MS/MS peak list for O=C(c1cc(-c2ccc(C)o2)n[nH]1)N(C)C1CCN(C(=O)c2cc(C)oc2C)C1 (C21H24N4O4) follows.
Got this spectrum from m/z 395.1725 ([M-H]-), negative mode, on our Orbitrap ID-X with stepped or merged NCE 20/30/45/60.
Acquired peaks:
strong (>30%): 395.172 [C21H23N4O4-] 204.077 [C10H10N3O2-] 147.056 [C8H7N2O-]
medium (5-30%): 256.108 [C14H14N3O2-] 199.088 [C12H11N2O-] 138.056 [C7H8NO2-] 119.061 [C7H7N2-] 106.029 [C6H4NO-] 105.045 [C6H5N2-] 92.050 [C6H6N-] 80.050 [C5H6N-] 41.998 [CNO-]
